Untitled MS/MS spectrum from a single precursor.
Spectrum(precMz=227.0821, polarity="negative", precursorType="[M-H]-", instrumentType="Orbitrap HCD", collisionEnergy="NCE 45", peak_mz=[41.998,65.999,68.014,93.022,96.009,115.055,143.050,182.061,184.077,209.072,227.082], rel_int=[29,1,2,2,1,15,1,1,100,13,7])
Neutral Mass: 228.0899
Neutral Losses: H2O (water) to 209.072; CHNO (isocyanic acid) to 184.077
Diagnostic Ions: 41.998 = cyanate
Formula: C13H12N2O2
Class: Organoheterocyclic compounds > Pyridines and derivatives > Pyridinecarboxylic acids and derivatives
Np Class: Alkaloids > Nicotinic acid alkaloids > Pyridine alkaloids
Name: Aspernigrin A
Smiles: NC(=O)c1c[nH]c(Cc2ccccc2)cc1=O
Main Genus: Aspergillus
